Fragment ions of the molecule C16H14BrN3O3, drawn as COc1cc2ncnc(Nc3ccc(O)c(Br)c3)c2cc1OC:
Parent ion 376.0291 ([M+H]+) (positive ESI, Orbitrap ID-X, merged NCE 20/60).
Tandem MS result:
(252.0768,69) [C14H10N3O2+]
(253.0845,88)
(266.0924,39) [C15H12N3O2+]
(280.0719,115) [C15H10N3O3+]
(281.0798,253) [C15H11N3O3+]
(282.0875,32) [C15H12N3O3+]
(296.1033,100) [C16H14N3O3+]
(301.9926,36) [C13H9BrN3O+]
(315.0004,30)
(332.0029,127) [C14H11BrN3O2+]
(359.9979,417) [C15H11BrN3O3+]
(376.0290,1000) [C16H15BrN3O3+]
